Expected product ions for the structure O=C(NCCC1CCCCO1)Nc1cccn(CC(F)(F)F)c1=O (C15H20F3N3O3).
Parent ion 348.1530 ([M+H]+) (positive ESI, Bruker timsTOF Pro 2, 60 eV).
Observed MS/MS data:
81.045   399 (C4H5N2+)
82.053   68 (C4H6N2+)
93.045   84 (C5H5N2+)
95.086   53 (C7H11+)
98.040   73
109.040   115 (C5H5N2O+)
110.048   146 (C5H6N2O+)
123.036   59
125.051   58
143.043   214
153.047   163
163.048   321 (C6H6F3N2+)
173.053   999
193.059   583 (C7H8F3N2O+)
199.032   342
219.037   179 (C8H6F3N2O2+)
